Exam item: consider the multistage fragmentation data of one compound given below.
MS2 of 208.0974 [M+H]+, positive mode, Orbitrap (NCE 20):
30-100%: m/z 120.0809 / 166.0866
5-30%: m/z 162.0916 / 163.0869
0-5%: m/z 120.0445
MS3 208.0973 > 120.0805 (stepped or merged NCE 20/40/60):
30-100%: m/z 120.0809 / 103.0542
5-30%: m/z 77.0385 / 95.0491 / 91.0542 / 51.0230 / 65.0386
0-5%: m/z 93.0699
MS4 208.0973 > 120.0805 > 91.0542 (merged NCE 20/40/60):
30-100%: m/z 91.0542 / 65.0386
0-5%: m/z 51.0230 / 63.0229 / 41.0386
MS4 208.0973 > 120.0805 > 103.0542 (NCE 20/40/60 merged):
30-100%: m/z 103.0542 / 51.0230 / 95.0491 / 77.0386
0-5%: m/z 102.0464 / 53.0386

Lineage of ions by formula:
C11H14NO3+ -(C3H4O3)-> C8H10N+ -(CH3N)-> C7H7+
C11H14NO3+ -(C3H4O3)-> C8H10N+ -(H3N)-> C8H7+
formula: C11H13NO3
np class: Amino acids and Peptides > Small peptides > Dipeptides
smiles: CC(=O)NC(Cc1ccccc1)C(=O)O
name: N-Acetyl-L-phenylalanine
reported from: Caenorhabditis elegans
